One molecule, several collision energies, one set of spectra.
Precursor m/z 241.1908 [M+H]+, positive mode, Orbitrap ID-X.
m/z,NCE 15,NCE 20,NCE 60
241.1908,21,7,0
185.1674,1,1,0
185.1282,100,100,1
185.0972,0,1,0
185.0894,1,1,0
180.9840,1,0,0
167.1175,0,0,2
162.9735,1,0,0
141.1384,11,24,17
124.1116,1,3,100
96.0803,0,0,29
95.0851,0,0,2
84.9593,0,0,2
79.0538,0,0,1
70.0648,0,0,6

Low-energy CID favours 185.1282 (C9H17N2O2+), whereas high-energy CID favours 124.1116 (C8H14N+).
Question: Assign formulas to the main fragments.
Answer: 185.1282 C9H17N2O2+, 141.1384 C8H17N2+, 124.1116 C8H14N+, 96.0803 C6H10N+
Question: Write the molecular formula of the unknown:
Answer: C13H24N2O2
Question: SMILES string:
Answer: CC(C)(C)OC(=O)N1CCCC12CCCNC2
